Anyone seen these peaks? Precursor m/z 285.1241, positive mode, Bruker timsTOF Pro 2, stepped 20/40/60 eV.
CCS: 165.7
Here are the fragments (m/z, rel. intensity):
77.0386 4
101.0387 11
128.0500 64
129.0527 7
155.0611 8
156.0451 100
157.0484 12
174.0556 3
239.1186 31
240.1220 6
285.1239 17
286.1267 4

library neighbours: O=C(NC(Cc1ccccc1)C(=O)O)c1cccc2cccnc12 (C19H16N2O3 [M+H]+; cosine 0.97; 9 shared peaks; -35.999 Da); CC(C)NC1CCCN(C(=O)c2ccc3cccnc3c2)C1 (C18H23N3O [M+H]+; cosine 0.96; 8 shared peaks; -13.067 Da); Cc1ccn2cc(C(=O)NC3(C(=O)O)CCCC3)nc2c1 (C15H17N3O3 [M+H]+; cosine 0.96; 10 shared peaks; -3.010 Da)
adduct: [M+H]+
neutral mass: 284.1161
formula: C16H16N2O3
smiles: C1CCC(NC(=O)c2cccc3cccnc23)(C(=O)O)C1
name: 1-(quinoline-8-amido)cyclopentane-1-carboxylic acid
